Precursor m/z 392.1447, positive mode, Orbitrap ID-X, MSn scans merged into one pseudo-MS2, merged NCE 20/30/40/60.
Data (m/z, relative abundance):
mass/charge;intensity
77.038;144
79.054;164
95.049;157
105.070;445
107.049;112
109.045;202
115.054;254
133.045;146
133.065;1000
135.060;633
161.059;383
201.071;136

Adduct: [M+H-H2O]+
Neutral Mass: 409.1489
Formula: C24H21F2NO3
Fragments: 161.059 C10H9O2+, 135.060 C9H8F+, 133.065 C9H9O+, 115.054 C9H7+, 105.070 C8H9+
Name: Ezetimibe
Smiles: O=C1C(CCC(O)c2ccc(F)cc2)C(c2ccc(O)cc2)N1c1ccc(F)cc1
